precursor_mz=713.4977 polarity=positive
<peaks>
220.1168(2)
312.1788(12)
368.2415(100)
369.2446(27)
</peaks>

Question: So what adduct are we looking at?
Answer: [2M+Na]+
Question: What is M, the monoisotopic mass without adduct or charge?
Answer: 345.2529
Question: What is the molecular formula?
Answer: C19H31N5O
Question: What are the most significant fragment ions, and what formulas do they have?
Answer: 368.2415 C19H31N5NaO+, 312.1788 C15H23N5NaO+
Question: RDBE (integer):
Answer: 7
Question: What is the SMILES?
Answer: N1(C(=O)C2CC23CCC3)CCC(NCc2ncnn2C(C)(C)C)CC1
Question: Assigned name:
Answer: N-[(1-tert-butyl-1H-1,2,4-triazol-5-yl)methyl]-1-{spiro[2.3]hexane-1-carbonyl}piperidin-4-amine
Question: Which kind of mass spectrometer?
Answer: Bruker timsTOF Pro 2
Question: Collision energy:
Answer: stepped 20/40/60 eV
Question: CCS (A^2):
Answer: 267.2
